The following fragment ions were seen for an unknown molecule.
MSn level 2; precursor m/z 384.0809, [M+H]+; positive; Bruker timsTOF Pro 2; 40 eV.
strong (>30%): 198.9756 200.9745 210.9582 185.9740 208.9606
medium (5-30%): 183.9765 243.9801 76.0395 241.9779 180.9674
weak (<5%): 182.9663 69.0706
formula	C17H22BrNO4
smiles	C(OC1CCCC1)C(=O)NC(CC(=O)OC)c1cccc(Br)c1
name	methyl 3-(3-bromophenyl)-3-[2-(cyclopentyloxy)acetamido]propanoate
